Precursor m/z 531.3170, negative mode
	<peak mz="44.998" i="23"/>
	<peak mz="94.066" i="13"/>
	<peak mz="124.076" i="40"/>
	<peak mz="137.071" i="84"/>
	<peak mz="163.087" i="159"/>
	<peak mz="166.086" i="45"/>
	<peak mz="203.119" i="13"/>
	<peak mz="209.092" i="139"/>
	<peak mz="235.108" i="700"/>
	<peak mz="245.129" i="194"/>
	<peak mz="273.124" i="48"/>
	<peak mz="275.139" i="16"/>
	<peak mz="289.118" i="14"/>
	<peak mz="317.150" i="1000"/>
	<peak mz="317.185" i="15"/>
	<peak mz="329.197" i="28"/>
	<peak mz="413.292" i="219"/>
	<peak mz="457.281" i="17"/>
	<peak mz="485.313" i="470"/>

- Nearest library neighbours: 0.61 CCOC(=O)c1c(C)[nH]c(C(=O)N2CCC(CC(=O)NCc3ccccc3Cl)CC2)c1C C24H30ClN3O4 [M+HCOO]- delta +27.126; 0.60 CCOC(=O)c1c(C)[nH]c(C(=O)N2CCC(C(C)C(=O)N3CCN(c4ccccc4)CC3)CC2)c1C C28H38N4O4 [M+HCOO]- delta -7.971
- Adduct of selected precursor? [M+HCOO]-
- Candidate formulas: C20H39FN10O3 (-0.5 ppm), C27H42N4O4 (-3.7 ppm), C30H46O3S (+4.2 ppm), C19H44ClFN8O3 (-4.3 ppm), C28H48F2S2 (+4.6 ppm); 44 CHNOPSFCl formulas within 5 ppm
- Formula: C27H42N4O4
- Determine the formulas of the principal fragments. 485.313 C27H41N4O4-, 413.292 C24H37N4O2-, 317.150 C17H21N2O4-, 245.129 C14H17N2O2-, 235.108 C12H15N2O3-
- Predicted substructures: ester; amide; tertiary amine; piperidine; piperazine
- In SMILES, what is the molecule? CCOC(=O)c1c(C)[nH]c(C(=O)N2CCC(CC(=O)N3CCN(C4CCCCC4)CC3)CC2)c1C
- Instrument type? Orbitrap ID-X
- Collision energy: NCE 60%
